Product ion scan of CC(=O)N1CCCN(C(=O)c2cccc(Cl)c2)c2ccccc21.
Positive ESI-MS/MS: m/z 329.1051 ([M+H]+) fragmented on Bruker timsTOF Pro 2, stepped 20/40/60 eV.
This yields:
big peaks	138.995; 111.000; 287.095
mid-size peaks	329.105; 148.100; 75.023
small peaks	147.092; 119.061
Collision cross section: 173.1
